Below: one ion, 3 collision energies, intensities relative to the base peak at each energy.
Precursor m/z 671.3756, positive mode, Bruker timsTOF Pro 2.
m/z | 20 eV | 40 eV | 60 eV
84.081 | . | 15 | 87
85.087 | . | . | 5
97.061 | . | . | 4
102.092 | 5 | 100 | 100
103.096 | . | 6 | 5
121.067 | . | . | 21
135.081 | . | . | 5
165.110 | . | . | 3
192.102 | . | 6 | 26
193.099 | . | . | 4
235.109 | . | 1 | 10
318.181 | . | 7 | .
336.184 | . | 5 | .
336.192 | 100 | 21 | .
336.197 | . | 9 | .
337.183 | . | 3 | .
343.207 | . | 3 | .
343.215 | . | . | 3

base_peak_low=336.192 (C17H26N3O4+); base_peak_high=102.092 (C5H12NO+)
The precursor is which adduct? [2M+H]+
Main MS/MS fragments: 336.192 C17H26N3O4+, 192.102 C11H14NO2+, 121.067 C8H9O+, 102.092 C5H12NO+, 84.081 C5H10N+
Elemental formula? C17H25N3O4
Annotation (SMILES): CN(C)C(=O)COc1cccc(CNC(=O)N2CCC(C)(O)C2)c1
